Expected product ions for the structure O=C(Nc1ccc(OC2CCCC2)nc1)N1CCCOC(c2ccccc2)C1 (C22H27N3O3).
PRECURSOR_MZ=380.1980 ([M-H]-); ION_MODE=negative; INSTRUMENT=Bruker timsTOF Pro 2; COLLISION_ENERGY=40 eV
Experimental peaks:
118.067 100
176.109 46
91.056 41
108.033 32
135.021 15
146.098 11
237.104 5
144.082 4
267.114 4
311.128 3
116.051 3
